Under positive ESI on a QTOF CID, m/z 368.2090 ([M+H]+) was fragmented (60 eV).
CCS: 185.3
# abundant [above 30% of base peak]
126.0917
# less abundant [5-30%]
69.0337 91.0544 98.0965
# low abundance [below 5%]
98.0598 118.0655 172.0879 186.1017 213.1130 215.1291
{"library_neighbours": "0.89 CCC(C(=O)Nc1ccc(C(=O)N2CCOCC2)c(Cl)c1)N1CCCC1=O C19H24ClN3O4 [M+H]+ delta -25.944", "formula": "C20H25N5O2", "groups": "amide, lactam, benzene ring", "smiles": "c1ccccc1Cc1nnc2n1CCN(C(=O)C(CC)N1CCCC1=O)C2"}
